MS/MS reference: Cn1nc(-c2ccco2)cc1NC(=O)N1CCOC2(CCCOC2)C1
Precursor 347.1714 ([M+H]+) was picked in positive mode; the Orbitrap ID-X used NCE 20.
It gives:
over 30%: 100.0754 [C5H10NO+] 190.0608 [C9H8N3O2+] 347.1696 [C17H23N4O4+]
5 to 30%: 74.0597 [C3H8NO+] 131.0853 158.1172 [C8H16NO2+] 177.0458
